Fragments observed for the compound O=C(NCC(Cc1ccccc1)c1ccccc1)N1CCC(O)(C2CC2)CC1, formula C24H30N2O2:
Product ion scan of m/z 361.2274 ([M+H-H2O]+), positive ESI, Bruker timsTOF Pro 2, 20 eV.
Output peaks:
mzs <- c(82.0661, 93.0706, 95.0861, 107.0852, 124.1125, 150.0920, 267.1506, 361.2292)
intensities <- c(6, 6, 7, 8, 60, 9, 11, 100)
annotation <- c("C5H8N+", "C7H9+", "C7H11+", "C8H11+", "C8H14N+", "C9H12NO+", "C17H19N2O+", "C24H29N2O+")
Ion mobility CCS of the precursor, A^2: 197.9
